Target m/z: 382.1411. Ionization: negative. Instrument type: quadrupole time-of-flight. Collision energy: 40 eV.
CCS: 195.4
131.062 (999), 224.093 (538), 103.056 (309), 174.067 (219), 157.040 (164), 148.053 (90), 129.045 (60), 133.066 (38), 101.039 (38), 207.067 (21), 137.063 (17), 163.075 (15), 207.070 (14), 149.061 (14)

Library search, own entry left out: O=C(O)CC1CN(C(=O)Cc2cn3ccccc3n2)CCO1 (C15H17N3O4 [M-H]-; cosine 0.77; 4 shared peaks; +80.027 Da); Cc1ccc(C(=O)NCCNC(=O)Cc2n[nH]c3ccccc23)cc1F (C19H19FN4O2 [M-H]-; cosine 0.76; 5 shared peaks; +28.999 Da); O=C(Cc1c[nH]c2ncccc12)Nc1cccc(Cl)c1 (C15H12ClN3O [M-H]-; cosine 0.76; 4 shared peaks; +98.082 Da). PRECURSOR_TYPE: [M-H]-. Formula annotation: C20H21N3O5. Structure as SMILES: COc1ccc(C(CC(=O)O)NC(=O)Cc2n[nH]c3ccccc23)cc1OC.
